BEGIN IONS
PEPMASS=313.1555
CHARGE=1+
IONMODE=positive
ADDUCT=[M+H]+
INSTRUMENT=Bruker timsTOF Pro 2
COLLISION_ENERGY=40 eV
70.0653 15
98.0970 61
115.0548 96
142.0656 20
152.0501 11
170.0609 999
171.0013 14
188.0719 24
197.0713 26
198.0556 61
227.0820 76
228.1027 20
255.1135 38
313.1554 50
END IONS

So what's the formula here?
C18H20N2O3
Which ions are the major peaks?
255.1135 C15H15N2O2+, 227.0820 C13H11N2O2+, 198.0556 C12H8NO2+, 170.0609 C11H8NO+, 98.0970 C6H12N+
What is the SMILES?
CC1CN(C(=O)c2cc(Oc3ccccc3)ccn2)CCCO1
